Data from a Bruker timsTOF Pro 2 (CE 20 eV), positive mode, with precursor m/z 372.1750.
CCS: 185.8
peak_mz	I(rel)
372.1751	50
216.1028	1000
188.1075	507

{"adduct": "[M+H]+", "neutral_mass": "371.1667", "candidate_formulas": "C15H28F2NO5P (+1.1 ppm), C11H27FN7O2PS (+2.3 ppm), C20H25N3O2S (+2.6 ppm), C12H29N5O4S2 (+4.4 ppm), C17H23F2N3O4 (+5.6 ppm); 69 CHNOPSFCl formulas within 10 ppm", "formula": "C20H25N3O2S", "fragments": "216.1028 C13H14NO2+, 188.1075 C12H14NO+", "smiles": "CCC(NC(=O)C(c1ccccc1)N1CCCCC1=O)c1nc(C)cs1"}
